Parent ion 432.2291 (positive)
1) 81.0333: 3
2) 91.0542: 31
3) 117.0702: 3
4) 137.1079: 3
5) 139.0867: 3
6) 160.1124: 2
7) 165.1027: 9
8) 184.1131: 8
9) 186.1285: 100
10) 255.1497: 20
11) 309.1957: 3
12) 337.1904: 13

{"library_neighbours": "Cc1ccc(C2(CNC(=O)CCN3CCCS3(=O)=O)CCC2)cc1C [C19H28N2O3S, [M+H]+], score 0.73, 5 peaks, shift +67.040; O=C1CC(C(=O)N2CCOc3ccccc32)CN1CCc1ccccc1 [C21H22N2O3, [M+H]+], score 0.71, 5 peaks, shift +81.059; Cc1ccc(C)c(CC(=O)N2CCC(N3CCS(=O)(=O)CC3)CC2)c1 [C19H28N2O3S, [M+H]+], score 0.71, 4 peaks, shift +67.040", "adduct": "[M+H]+", "candidate_formulas": "C17H31FN7O3P (+1.9 ppm), C26H29N3O3 (+2.2 ppm), C19H39Cl2NO5 (+3.0 ppm), C14H29F4N9S (+3.6 ppm), C21H27F2N7O (-6.2 ppm); 107 CHNOPSFCl formulas within 10 ppm", "formula": "C26H29N3O3", "fragments": "337.1904 C21H25N2O2+; 255.1497 C16H19N2O+; 186.1285 C13H16N+; 165.1027 C9H13N2O+; 91.0542 C7H7+", "smiles": "O=C(c1ccc(Cn2ccccc2=O)o1)N1CCC2C(CCCN2Cc2ccccc2)C1", "instrument": "Bruker timsTOF Pro 2", "collision_energy": "40 eV", "ccs": "196.2"}
